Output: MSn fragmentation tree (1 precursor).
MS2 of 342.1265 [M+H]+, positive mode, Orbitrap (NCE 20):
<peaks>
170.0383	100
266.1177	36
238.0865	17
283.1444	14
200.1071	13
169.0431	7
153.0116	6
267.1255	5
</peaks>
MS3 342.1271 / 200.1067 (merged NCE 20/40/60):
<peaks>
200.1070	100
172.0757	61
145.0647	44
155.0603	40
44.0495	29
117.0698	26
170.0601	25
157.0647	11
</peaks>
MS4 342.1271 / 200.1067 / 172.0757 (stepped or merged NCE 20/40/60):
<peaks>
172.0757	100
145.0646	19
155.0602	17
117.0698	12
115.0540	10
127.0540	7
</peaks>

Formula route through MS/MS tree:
C18H20N3O2S+, minus C5H6N2OS gives C13H14NO+, minus C2H4 gives C11H10NO+
{"formula": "C18H19N3O2S", "smiles": "CCOc1ccc2ccccc2c1C1NC(=S)NC(C)=C1C(N)=O"}
